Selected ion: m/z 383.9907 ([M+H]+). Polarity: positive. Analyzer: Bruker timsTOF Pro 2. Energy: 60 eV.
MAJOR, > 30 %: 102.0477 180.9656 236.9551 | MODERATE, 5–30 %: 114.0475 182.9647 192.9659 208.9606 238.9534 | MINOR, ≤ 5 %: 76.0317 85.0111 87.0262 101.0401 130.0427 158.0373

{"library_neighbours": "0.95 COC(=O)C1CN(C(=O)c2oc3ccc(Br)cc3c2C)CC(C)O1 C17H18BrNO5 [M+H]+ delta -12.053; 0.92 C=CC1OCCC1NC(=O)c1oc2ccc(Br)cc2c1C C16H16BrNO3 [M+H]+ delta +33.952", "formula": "C15H14BrNO4S", "precursor_ion": "C15H15BrNO4S+", "fragments": "236.9551 C10H6BrO2+, 208.9606 C9H6BrO+, 192.9659 C9H6Br+, 180.9656 C8H6Br+, 102.0477 C8H6+", "smiles": "Cc1c(C(=O)NC2(C(=O)O)CCSC2)oc2ccc(Br)cc12"}
